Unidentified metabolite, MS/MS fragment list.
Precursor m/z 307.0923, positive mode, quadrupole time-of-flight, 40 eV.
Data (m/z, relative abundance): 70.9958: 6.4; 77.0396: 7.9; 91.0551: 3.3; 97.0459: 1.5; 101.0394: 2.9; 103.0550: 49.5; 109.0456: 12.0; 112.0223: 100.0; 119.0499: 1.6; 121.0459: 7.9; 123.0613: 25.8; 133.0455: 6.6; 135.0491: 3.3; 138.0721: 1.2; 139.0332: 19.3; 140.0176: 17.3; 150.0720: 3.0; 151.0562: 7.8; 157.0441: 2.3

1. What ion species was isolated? [M+H]+
2. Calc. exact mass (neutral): 306.0838
3. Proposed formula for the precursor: C15H16FN2O2S+
4. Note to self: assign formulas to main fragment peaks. 123.0613 C8H8F+, 121.0459 C8H6F+, 109.0456 C7H6F+
5. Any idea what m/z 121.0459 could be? C8H6F+
6. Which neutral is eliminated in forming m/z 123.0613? C7H8N2O2S
7. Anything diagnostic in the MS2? 109.0456 = fluorobenzyl
8. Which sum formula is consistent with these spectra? C15H15FN2O2S
9. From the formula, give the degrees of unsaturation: 9
10. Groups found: amide, benzene ring, thiazole, aryl fluoride
11. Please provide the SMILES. Cc1nc(CC(=O)NC2(c3ccccc3F)COC2)cs1
